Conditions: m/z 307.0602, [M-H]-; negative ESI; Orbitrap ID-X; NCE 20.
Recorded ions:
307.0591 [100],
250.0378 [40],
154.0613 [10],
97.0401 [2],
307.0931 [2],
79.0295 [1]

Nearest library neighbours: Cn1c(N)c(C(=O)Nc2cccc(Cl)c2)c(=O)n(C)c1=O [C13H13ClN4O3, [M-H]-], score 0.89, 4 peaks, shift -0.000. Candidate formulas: C13H13ClN4O3 (-0.5 ppm), C6H12F4N6O2S (-1.2 ppm), C7H16F3N4O2PS (-2.9 ppm), C7H13F4N4O3P (+4.3 ppm), C22H12S (+4.9 ppm); 38 CHNOPSFCl formulas within 5 ppm. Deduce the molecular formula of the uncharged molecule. C13H13ClN4O3. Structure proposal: Cn1c(NC(=O)Nc2cccc(Cl)c2)cc(=O)n(C)c1=O. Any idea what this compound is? N-(3-chlorophenyl)-N'-(1,3-dimethyl-2,6-dioxo-1,2,3,6-tetrahydro-4-pyrimidinyl)urea.
